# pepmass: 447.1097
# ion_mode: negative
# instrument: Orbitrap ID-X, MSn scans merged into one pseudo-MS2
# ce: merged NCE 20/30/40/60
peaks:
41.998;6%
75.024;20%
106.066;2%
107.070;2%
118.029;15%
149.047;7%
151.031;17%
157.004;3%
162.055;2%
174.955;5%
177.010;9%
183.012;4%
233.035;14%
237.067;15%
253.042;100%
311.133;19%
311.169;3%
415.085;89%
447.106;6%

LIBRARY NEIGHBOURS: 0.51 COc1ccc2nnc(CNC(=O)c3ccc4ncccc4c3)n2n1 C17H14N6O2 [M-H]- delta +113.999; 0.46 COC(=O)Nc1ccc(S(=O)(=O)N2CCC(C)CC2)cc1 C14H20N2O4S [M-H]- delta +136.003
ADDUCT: [M-H]-
NEUTRAL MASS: 448.1183
FORMULA: C23H17FN4O5
FRAGMENTS: 415.085 C22H12FN4O4-; 237.067 C14H9N2O2-; 177.010 C8H2FN2O2-; 157.004 C8HN2O2-; 151.031 C7H4FN2O-; 118.029 C7H4NO-; 75.024 C6H3-; 41.998 CNO-
GROUPS: amide, methoxy, carbamate, benzene ring, pyrimidine, aryl fluoride
SMILES: COC(=O)Nc1cc(NC(=O)c2ccc3c(=O)n(-c4ccccc4)c(=O)[nH]c3c2)ccc1F
